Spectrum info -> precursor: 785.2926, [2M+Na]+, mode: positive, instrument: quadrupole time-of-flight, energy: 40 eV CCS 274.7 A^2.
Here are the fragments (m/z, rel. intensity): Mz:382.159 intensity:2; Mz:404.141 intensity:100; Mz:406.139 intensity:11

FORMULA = C21H23N3O2S
FRAGMENTS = 404.141 C21H23N3NaO2S+
